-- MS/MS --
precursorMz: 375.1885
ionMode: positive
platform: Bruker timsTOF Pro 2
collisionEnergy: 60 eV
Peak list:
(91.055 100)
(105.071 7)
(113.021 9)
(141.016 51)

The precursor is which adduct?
[M+H]+
Uncharged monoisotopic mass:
374.1806
PRECURSOR_FORMULA:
C21H25F2N2O2+
Fragment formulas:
141.016 C7H3F2O+, 113.021 C6H3F2+
Peak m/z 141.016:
C7H3F2O+
From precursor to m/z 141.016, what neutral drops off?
C14H22N2O
Determine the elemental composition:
C21H24F2N2O2
RDBE:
10
What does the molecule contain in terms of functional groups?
amide; benzene ring; aryl fluoride
Predicted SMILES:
CC(C)C(NC(=O)CCCNC(=O)c1ccc(F)cc1F)c1ccccc1
Putative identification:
4-[(2,4-difluorophenyl)formamido]-N-(2-methyl-1-phenylpropyl)butanamide
